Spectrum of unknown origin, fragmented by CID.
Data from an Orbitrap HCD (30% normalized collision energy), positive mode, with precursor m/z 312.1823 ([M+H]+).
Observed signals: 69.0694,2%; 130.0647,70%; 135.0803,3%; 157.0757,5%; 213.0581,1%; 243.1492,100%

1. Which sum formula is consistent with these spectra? C17H21N5O
2. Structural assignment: CC(C)C(Cn1ccnn1)NC(=O)Cn1ccc2ccccc21
